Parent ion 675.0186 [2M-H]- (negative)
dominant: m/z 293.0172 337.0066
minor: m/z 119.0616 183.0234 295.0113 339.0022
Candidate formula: C14H11ClN2O4S. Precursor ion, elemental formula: C28H21Cl2N4O8S2-. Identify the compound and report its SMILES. O=C(O)c1ccc(S(=O)(=O)N2CCc3cnccc32)cc1Cl. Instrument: Bruker timsTOF Pro 2. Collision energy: stepped 20/40/60 eV. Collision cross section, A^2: 228.8.
